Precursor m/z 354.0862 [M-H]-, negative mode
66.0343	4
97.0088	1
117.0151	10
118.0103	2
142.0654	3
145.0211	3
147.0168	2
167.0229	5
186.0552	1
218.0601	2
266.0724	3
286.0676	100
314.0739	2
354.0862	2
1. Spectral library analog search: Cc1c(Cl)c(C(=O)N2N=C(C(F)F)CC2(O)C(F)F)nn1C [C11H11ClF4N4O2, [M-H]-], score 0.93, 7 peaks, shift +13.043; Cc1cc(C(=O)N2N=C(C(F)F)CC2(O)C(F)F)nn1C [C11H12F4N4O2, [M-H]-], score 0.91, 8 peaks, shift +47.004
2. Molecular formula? C16H13F4N3O2
3. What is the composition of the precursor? C16H12F4N3O2-
4. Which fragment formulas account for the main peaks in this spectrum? 266.0724 C15H9FN3O-, 167.0229 C5H3F4N2-, 66.0343 C4H4N-
5. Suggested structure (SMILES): O=C(c1ccccc1-n1cccc1)N1N=C(C(F)F)CC1(O)C(F)F
6. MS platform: Orbitrap ID-X
7. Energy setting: 30% (normalized)
